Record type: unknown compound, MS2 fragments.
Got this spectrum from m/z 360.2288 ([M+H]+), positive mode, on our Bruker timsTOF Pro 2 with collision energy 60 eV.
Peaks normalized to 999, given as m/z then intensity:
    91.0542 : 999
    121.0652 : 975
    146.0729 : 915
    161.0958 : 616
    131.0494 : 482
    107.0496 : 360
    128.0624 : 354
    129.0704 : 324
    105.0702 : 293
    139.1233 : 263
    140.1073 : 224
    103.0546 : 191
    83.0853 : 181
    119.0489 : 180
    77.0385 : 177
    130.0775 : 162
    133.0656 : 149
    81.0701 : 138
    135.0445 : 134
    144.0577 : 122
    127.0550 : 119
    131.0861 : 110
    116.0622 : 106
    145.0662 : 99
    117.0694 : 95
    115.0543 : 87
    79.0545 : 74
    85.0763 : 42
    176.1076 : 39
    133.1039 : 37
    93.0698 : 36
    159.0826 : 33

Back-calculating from [M+H]+, 360.2288 - 1.0073 yields a neutral mass of 359.2215 Da.
Taking C20H29N3O3 from the 28 candidates at 10 ppm (+1.8 ppm error, RDBE 8).
Product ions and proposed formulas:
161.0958 C11H13O+, loss of C9H17N3O2
131.0494 C9H7O+, loss of C11H23N3O2
129.0704 C10H9+, loss of C10H21N3O3
128.0624 C10H8+, loss of C10H22N3O3
121.0652 C8H9O+, loss of C12H21N3O2
107.0496 C7H7O+, loss of C13H23N3O2
91.0542 C7H7+, loss of C13H23N3O3; benzyl/tropylium
Bond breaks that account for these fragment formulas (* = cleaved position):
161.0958 *CCC(C*)c1ccc(OC)cc1
121.0652 *C(*)c1ccc(OC)cc1
107.0496 *c1ccc(OC)cc1
Note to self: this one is CNC(=O)C1CCC(NC(=O)N2CCC(c3ccc(OC)cc3)C2)CC1, C20H29N3O3.
